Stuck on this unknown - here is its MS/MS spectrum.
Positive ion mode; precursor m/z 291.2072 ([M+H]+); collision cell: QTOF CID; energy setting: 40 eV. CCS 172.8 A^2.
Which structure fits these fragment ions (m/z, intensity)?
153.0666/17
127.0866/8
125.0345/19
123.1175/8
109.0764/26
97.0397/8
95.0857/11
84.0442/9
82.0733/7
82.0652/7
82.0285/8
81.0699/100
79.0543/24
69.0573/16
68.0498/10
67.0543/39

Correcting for [M+H]+, the parent compound comes out at 291.2072 - 1.0073 = 290.1999 Da.
Even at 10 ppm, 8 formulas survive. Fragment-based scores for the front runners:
C10H26N8S -0.7 ppm, 92%
C17H26N2O2 +1.7 ppm, 98%
C14H27FN2O3 -2.2 ppm, 66%
C12H27ClN6 +4.7 ppm, 77%
C10H23FN8O +7.0 ppm, 87%
In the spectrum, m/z 125.0345 is attributed to C5H5N2O2+ from C17H26N2O2, which C10H26N8S cannot reproduce.
Most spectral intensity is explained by C17H26N2O2; it sits at +1.7 ppm with RDBE 6.
Fragments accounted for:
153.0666 C7H9N2O2+, loss of C10H18
125.0345 C5H5N2O2+, loss of C12H22
109.0764 C6H9N2+, loss of C11H18O2
81.0699 C6H9+, loss of C11H18N2O2
79.0543 C6H7+, loss of C11H20N2O2
69.0573 C4H7N+, loss of C13H20NO2
67.0543 C5H7+, loss of C12H20N2O2
These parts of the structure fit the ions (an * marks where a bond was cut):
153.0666 *C(=O)N1CCC(O)(CC#N)C1
109.0764 *N1CCC(*)(CC#N)C1
Structure: N#CCC1(O)CCN(C(=O)CC(C2CCC2)C2CCC2)C1 (C17H26N2O2).
